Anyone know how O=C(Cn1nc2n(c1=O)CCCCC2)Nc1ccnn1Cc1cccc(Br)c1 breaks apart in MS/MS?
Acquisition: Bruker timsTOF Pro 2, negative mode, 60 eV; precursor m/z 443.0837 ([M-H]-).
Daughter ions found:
- minor (≤ 5 %): 107.0113 142.0679 170.0753 171.0742 234.0965 247.9826 286.9939
- intermediate (5–30 %): 275.9790
- dominant (> 30 %): 78.9191 108.0201 152.0830
